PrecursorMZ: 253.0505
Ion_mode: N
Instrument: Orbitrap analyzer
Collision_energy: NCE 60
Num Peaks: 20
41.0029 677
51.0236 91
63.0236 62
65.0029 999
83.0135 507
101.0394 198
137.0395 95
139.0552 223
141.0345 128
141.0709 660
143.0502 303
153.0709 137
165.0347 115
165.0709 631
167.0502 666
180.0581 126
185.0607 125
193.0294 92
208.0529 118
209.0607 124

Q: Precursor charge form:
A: [M-H]-
Q: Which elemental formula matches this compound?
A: C15H10O4
Q: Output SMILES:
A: O=c1cc(-c2ccccc2)c2c(O)cc(O)cc2o1
Q: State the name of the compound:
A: Serratin
